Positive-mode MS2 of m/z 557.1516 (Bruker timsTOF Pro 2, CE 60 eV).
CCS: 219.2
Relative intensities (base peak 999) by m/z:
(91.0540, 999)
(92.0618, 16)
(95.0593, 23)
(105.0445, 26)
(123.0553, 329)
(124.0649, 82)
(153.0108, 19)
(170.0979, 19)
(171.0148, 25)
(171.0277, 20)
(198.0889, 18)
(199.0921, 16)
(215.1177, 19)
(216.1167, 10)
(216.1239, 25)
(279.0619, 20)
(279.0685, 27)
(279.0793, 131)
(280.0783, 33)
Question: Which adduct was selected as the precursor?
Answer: [2M+H]+
Question: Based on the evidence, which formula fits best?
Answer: C13H14N2O3S
Question: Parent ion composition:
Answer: C26H29N4O6S2+
Question: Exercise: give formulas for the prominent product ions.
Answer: 123.0553 C6H7N2O+, 91.0540 C7H7+
Question: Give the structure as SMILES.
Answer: O=S(=O)(Cc1ccccc1)NCc1ccnc(O)c1
Question: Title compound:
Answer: N-[(2-hydroxypyridin-4-yl)methyl]-1-phenylmethanesulfonamide
